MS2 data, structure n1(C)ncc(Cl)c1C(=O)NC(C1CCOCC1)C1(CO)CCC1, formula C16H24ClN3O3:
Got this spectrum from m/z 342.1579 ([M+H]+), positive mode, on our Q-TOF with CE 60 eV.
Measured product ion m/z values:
High (>30%): 75.995 77.039 [C6H5+] 79.055 [C6H7+] 91.055 [C7H7+] 93.070 [C7H9+] 117.022 [C4H6ClN2+] 143.001 [C5H4ClN2O+]
Mid (5-30%): 105.071 [C8H9+]
